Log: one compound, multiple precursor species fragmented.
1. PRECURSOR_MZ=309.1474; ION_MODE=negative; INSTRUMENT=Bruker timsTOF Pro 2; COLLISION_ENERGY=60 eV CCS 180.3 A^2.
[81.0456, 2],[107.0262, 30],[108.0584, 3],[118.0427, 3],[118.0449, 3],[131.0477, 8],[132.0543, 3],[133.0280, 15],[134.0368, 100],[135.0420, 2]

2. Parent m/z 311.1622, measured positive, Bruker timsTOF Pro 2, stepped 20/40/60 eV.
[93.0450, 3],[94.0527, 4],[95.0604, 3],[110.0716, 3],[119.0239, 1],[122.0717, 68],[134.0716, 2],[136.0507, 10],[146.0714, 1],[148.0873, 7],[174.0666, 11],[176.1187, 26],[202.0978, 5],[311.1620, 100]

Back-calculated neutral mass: 310.1547 from 309.1474 as [M-H]-, 310.1549 from 311.1622 as [M+H]+.
{"formula": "C16H18N6O", "fragments": "from the [M+H]+ precursor, 176.1187 C10H14N3+, 174.0666 C9H8N3O+, 148.0873 C8H10N3+, 136.0507 C6H6N3O+, 122.0717 C6H8N3+", "name": "3-[1-(6-methylpyrimidin-4-yl)piperidin-4-yl]-1H,2H,3H-imidazo[4,5-b]pyridin-2-one", "smiles": "[nH]1c(=O)n(C2CCN(c3cc(C)ncn3)CC2)c2ncccc12"}
